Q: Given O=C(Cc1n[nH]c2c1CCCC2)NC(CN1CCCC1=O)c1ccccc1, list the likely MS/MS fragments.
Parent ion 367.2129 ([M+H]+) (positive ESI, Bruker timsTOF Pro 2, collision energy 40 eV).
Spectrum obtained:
{"peak_list": {"91.0548": [2.8, "C7H7+"], "105.0702": [3.1, "C8H9+"], "120.0811": [5.7, "C8H10N+"], "131.0858": [2.6, "C10H11+"], "135.0919": [13.9, "C8H11N2+"], "159.0805": [3.4, "C11H11O+"], "160.1124": [5.6, "C11H14N+"], "163.0870": [17.1, "C9H11N2O+"], "170.0968": [7.3, "C12H12N+"], "171.0808": [3.4, "C12H11O+"], "187.1231": [3.4, "C12H15N2+"], "188.1073": [100.0, "C12H14NO+"]}}
CCS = 193.6
